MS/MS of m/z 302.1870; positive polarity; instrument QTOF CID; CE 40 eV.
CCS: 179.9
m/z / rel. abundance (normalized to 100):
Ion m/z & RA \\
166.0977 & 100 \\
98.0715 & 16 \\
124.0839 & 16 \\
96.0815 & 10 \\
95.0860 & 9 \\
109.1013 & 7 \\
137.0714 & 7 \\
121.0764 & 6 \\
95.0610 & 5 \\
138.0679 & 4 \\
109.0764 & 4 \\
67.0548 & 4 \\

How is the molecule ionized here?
[M+H]+
Best-fit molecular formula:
C17H23N3O2
Key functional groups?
lactam
Output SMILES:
O=C1CC(c2noc(CC3CC4CCC3C4)n2)CN1C1CC1
